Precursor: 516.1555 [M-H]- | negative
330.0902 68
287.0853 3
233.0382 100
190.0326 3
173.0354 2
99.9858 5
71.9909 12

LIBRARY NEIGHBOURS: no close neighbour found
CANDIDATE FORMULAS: C13H31ClF2N7O8P (-0.1 ppm), C23H27N5O7S (-0.7 ppm), C23H33ClNO8P (-0.9 ppm), C24H28F4NO5P (-2.6 ppm), C23H24FN5O8 (+3.6 ppm); 211 CHNOPSFCl formulas within 5 ppm
FORMULA: C23H27N5O7S
FRAGMENTS: 330.0902 C16H16N3O3S-; 287.0853 C15H15N2O2S-; 233.0382 C11H9N2O2S-; 99.9858 C3H2NOS-; 71.9909 C2H2NS-
RDBE: 13
CLASS: Organic acids and derivatives > Carboxylic acids and derivatives > Amino acids, peptides, and analogues
NAME: piperacillin
SMILES: CCN1CCN(C(=O)NC(C(=O)NC2C(=O)N3C2SC(C)(C)C3C(=O)O)c2ccccc2)C(=O)C1=O
INSTRUMENT: Orbitrap ID-X
COLLISION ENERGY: NCE 15/20/60 merged
